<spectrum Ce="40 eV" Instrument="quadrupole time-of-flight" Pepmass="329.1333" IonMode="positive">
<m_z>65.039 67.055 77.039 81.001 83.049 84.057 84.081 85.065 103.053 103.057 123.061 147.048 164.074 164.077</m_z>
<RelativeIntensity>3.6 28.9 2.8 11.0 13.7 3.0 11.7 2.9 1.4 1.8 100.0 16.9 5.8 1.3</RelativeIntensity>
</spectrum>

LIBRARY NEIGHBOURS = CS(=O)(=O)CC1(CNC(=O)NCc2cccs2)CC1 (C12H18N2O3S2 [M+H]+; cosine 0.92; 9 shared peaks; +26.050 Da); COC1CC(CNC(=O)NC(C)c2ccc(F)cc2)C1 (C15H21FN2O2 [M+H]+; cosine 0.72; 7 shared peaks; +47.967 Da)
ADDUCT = [M+H]+
FORMULA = C15H21FN2O3S
FRAGMENTS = 147.048 C6H11O2S+; 123.061 C8H8F+; 84.081 C5H10N+; 83.049 C5H7O+; 67.055 C5H7+
DIAGNOSTIC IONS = 77.039 = phenyl
NAME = 1-[(3-fluoro-4-methylphenyl)methyl]-3-{[1-(methanesulfonylmethyl)cyclopropyl]methyl}urea
SMILES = C1CC1(CNC(=O)NCc1ccc(C)c(F)c1)CS(C)(=O)=O
